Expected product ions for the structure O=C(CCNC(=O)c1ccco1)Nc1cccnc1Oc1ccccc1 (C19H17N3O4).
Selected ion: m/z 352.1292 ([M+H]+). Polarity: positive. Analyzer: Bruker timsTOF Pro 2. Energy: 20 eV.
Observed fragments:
95.0135; 5.8 / 124.0401; 32.4 / 166.0506; 74.5 / 187.0875; 100.0 / 241.0972; 2.7 / 352.1301; 6.0
